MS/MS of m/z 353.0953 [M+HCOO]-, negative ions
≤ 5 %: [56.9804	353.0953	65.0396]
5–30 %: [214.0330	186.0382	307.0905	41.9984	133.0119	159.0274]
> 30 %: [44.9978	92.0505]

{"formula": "C18H16N2OS", "neutral_losses": "CH2O2 (formic acid from the adduct) to 307.0905", "diagnostic_ions": "41.9984 = cyanate", "rdbe": "12", "smiles": "O=C(NCc1ccccc1-c1ccsc1)Nc1ccccc1", "name": "1-phenyl-3-(2-(thiophen-3-yl)benzyl)urea", "instrument": "Orbitrap ID-X, MSn scans merged into one pseudo-MS2", "collision_energy": "stepped or merged NCE 15/20/40/60"}
